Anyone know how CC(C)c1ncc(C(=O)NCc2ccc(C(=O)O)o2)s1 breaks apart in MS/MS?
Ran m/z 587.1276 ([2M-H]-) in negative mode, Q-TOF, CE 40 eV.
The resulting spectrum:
(126.037 4) [C6H8NS-] (163.051 2) (169.044 83) [C7H9N2OS-] (180.013 56) (249.070 100) [C12H13N2O2S-]
